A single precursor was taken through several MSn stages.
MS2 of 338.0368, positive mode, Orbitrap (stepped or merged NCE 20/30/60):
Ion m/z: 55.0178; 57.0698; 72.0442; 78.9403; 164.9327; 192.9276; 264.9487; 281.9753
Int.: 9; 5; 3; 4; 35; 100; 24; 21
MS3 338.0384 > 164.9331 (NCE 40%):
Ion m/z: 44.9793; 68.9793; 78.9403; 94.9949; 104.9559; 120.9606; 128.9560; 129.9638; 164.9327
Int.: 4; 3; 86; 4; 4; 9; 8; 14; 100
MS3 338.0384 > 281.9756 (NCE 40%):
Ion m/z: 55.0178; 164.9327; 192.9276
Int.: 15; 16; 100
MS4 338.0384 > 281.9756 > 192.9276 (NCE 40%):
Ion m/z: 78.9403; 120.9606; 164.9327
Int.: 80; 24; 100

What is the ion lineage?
C13H18Cl2NO3S+ -(C8H15NO3)-> C5H3Cl2S+
C13H18Cl2NO3S+ -(C4H8)-> C9H10Cl2NO3S+ -(C3H7NO2)-> C6H3Cl2OS+
What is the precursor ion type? [M+H]+
Formula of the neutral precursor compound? C13H17Cl2NO3S
Q: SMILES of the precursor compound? CC(C)(C)NC(=O)CCS(=O)(=O)c1cc(Cl)ccc1Cl
